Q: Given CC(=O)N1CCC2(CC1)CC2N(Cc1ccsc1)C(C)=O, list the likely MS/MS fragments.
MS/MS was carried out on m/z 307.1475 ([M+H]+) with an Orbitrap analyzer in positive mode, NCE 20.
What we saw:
- large (30-100%): 97.011 [C5H5S+]
- medium (5-30%): 265.137 [C14H21N2OS+]	307.148 [C16H23N2O2S+]	126.037 [C6H8NS+]	167.118 [C9H15N2O+]	150.091 [C9H12NO+]	152.107 [C9H14NO+]	209.129 [C11H17N2O2+]
- small (0-5%): 93.070 [C7H9+]	168.048 [C8H10NOS+]	108.081 [C7H10N+]
